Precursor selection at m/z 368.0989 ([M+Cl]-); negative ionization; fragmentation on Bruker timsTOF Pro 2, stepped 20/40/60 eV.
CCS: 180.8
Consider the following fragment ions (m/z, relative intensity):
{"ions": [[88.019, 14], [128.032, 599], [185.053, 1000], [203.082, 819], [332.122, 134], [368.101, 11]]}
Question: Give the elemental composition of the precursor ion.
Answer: C17H17ClF2N3O2-
Question: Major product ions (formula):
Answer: 332.122 C17H16F2N3O2-, 203.082 C11H11N2O2-, 185.053 C8H7F2N2O-, 128.032 C6H4F2N-
Question: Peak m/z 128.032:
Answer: C6H4F2N-
Question: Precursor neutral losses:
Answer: ClH (hydrogen chloride) to 332.122
Question: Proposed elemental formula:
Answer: C17H17F2N3O2
Question: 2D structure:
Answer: Cc1ccc(CNC(=O)NCC(=O)Nc2ccc(F)c(F)c2)cc1
